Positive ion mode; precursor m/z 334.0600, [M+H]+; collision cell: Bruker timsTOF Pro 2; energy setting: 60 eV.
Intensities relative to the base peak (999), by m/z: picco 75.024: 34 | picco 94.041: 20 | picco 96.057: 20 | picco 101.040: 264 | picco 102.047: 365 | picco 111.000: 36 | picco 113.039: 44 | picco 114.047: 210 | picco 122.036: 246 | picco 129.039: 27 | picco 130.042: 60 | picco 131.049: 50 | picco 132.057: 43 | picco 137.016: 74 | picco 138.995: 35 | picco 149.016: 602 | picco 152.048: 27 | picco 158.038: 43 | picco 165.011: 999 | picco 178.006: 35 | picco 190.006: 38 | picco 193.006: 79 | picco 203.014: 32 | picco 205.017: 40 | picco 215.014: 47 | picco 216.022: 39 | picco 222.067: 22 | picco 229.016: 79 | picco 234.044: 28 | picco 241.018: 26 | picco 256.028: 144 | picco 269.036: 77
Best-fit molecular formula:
C15H12ClN3O4
Substructure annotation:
carboxylic acid; amide; benzene ring; pyrazole; aryl chloride
Record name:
2-[3-(6-chloro-2H-chromene-3-amido)-1H-pyrazol-1-yl]acetic acid
Please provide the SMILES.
O=C(O)Cn1ccc(NC(=O)C2=Cc3cc(Cl)ccc3OC2)n1
